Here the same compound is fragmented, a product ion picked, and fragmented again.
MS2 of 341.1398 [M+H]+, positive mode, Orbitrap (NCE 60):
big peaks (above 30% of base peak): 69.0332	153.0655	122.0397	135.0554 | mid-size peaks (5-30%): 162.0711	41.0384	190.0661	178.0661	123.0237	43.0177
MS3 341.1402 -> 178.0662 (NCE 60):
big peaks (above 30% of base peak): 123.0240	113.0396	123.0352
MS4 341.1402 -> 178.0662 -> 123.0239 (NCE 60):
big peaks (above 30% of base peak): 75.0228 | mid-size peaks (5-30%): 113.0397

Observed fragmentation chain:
C18H18FN4O2+ -(C8H9N3O)-> C10H9FNO+
- Formula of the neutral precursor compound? C18H17FN4O2
- Putative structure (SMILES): O=C(NCCc1coc(-c2ccc(F)cc2)n1)c1n[nH]c2c1CCC2
